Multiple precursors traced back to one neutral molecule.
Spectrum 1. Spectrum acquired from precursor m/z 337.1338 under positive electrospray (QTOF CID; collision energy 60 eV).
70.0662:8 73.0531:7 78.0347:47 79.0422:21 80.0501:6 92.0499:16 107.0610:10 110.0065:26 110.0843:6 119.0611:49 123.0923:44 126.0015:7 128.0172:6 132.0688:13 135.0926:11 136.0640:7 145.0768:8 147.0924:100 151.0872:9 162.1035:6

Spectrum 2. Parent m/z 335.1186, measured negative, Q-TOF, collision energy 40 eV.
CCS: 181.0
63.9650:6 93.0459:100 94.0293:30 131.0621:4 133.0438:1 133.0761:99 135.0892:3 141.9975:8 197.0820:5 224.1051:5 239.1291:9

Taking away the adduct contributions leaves 336.1265 from 337.1338 as [M+H]+; 336.1259 from 335.1186 as [M-H]-.
1. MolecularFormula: C15H20N4O3S
2. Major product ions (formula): from the [M-H]- precursor, 141.9975 C5H4NO2S-, 133.0761 C8H9N2-, 131.0621 C8H7N2-, 93.0459 C5H5N2-
3. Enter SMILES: COC1CC(c2nc(C)c(C)[nH]2)N(S(=O)(=O)c2ccccn2)C1
